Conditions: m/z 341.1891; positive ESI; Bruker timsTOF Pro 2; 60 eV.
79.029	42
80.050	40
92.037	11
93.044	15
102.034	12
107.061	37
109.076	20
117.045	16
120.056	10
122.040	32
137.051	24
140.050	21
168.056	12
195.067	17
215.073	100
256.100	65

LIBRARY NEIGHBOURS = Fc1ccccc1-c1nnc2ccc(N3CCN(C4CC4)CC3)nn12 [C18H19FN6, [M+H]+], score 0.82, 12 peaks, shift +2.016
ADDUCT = [M+H]+
NEUTRAL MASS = 340.1812
CANDIDATE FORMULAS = C18H21FN6 (+1.9 ppm), C14H27ClF2N4O (-6.8 ppm), C15H25FN6S (-8.0 ppm); 41 CHNOPSFCl formulas within 10 ppm
FORMULA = C18H21FN6
PRECURSOR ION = C18H22FN6+
FRAGMENTS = 256.100 C13H11FN5+; 215.073 C11H8FN4+; 195.067 C11H7N4+; 109.076 C6H9N2+; 80.050 C5H6N+
SMILES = CC(C)N1CCN(c2ccc3nnc(-c4ccccc4F)n3n2)CC1
